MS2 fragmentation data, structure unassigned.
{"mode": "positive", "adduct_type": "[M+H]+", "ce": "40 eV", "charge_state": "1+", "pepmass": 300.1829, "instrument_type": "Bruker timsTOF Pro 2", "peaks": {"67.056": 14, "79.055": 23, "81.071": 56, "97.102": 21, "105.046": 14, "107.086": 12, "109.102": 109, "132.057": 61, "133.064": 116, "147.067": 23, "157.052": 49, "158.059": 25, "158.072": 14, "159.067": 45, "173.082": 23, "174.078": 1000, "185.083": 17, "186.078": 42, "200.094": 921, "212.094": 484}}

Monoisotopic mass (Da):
299.1746
Calculated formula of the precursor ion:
C16H22N5O+
Identify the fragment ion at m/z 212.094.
C11H10N5+
Predicted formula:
C16H21N5O
Notes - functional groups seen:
aniline nitrogen, pyrimidine
Predicted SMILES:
CC(C)C1CC(Nc2nccc(-c3cnccn3)n2)CCO1
